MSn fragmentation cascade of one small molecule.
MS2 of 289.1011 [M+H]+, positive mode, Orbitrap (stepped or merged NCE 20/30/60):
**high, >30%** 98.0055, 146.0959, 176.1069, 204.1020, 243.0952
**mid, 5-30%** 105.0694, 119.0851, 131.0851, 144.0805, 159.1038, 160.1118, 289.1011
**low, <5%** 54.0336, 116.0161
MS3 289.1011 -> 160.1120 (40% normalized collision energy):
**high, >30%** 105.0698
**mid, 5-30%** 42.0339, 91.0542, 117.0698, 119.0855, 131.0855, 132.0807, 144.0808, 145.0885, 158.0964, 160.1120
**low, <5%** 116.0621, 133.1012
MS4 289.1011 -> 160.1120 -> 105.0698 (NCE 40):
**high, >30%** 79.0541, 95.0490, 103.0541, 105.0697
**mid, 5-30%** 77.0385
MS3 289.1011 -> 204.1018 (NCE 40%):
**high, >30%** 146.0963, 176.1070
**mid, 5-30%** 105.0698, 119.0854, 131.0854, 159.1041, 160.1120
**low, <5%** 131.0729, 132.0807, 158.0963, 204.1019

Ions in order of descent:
C15H17N2O2S+ -(C4H3NO2S)-> C11H14N+ -(C3H5N)-> C8H9+
C15H17N2O2S+ -(C3H3NS)-> C12H14NO2+
- Predicted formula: C15H16N2O2S
- What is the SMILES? Cc1cccc2c1CCN(Cc1nccs1)C2C(=O)O
